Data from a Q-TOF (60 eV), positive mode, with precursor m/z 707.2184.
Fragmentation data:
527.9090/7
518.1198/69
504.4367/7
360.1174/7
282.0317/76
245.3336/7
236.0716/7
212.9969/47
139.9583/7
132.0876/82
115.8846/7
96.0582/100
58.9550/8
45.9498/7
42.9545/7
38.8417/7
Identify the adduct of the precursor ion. [2M+H]+. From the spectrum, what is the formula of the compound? C15H19N3O5S. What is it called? 4-[3-(butan-2-yloxy)benzenesulfonamido]-1-methyl-1H-pyrazole-5-carboxylic acid. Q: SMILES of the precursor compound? CCC(C)Oc1cccc(S(=O)(=O)Nc2cnn(C)c2C(=O)O)c1.
